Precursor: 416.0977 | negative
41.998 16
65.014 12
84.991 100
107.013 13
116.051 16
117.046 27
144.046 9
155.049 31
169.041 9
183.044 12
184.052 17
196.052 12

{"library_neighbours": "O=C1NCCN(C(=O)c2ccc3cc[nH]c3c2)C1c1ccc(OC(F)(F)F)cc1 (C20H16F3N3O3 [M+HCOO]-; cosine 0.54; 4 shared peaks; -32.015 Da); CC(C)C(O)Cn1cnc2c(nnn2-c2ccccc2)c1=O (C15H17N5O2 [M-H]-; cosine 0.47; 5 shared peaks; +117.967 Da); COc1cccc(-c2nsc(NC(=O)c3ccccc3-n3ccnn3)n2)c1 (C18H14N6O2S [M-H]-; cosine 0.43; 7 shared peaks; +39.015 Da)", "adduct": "[M-H]-", "neutral_mass": "417.1049", "formula": "C19H14F3N5O3", "fragments": "84.991 CF3O-, 41.998 CNO-", "smiles": "O=c1c2nnn(-c3ccccc3)c2ncn1CC(O)c1ccc(OC(F)(F)F)cc1", "instrument": "Orbitrap ID-X", "collision_energy": "NCE 60"}
